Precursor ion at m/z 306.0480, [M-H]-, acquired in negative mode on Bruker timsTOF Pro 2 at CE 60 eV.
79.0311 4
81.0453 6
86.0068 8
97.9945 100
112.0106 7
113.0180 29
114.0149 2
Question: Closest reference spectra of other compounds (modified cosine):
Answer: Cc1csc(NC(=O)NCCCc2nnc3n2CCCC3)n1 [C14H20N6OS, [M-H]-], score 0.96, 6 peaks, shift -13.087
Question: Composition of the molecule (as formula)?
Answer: C14H14ClN3OS
Question: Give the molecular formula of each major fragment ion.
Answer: 113.0180 C4H5N2S-; 112.0106 C4H4N2S-; 97.9945 C3H2N2S-; 86.0068 C3H4NS-; 81.0453 C4H5N2-; 79.0311 C4H3N2-
Question: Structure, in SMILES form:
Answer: Cc1cnc(NC(=O)NC2CCc3cc(Cl)ccc32)s1
